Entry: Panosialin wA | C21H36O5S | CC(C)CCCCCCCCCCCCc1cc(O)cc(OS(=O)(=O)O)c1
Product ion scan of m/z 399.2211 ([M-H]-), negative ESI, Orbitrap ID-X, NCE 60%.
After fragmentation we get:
abundant (over 30%):
201.9935 [C7H6O5S-] 79.9571 [O3S-] 319.2624 [C21H35O2-] 399.2191 [C21H35O5S-]
less abundant (5 to 30%):
215.0010 [C8H7O5S-] 277.2529 [C19H33O-]
